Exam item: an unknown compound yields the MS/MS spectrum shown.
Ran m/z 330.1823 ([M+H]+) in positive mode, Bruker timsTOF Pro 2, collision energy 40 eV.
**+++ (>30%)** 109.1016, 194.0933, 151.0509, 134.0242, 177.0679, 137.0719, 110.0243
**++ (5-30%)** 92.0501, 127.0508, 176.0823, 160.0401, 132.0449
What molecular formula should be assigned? C18H23N3O3
Identify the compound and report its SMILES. NC(=O)c1ncoc1C1C2CC1N(C(=O)C1CCC3(CC1)CC3)C2
